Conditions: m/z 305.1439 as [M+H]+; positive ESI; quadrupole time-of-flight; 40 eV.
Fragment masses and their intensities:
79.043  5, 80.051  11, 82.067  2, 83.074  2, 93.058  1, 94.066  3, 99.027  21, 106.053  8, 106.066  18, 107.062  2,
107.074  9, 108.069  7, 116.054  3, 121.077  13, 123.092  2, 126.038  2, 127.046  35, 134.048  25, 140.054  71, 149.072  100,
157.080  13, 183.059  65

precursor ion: C15H21N4OS+
formula: C15H20N4OS
rdbe: 8
smiles: Cc1nc(C)c(CCNC(=O)NC(C)c2ccncc2)s1
